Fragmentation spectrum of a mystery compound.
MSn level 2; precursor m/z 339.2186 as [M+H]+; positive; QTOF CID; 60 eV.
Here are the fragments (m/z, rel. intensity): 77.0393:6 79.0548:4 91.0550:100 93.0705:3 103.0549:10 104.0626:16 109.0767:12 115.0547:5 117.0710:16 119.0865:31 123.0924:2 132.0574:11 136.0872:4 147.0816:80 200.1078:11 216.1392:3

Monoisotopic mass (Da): 338.2107. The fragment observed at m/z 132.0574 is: C7H6N3+. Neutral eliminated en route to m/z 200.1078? C7H13N3. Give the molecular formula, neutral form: C20H26N4O. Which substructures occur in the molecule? amide; aniline nitrogen; benzene ring; piperazine. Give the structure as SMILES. C1CN(c2nc(C)cnc2C)CCN1C(=O)c1ccc(C(C)C)cc1.
